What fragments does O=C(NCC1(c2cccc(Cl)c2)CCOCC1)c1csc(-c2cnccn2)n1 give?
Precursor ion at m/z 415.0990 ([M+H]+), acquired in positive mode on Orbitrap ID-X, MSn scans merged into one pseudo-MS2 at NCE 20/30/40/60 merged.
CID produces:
Strong (>30%):
56.9793	208.0176
Medium (5-30%):
97.0396	123.0011	125.0151	128.0620	135.0011	163.0310	190.0182	191.0623	207.0337	415.0991
